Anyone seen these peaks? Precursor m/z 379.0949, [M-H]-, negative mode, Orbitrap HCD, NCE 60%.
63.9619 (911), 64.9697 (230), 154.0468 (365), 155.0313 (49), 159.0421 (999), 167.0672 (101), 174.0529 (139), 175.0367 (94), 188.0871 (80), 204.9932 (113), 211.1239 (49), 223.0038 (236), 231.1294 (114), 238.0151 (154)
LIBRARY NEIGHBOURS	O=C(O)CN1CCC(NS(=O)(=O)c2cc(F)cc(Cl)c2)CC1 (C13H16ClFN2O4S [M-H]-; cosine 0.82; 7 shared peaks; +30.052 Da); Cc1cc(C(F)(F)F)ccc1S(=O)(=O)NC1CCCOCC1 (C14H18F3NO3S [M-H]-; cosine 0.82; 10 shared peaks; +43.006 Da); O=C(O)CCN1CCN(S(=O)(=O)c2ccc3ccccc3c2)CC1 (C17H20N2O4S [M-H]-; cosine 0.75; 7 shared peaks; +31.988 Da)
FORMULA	C15H19F3N2O4S
RDBE	6
SMILES	Cc1cc(C(F)(F)F)ccc1S(=O)(=O)NC1CCN(CC(=O)O)CC1
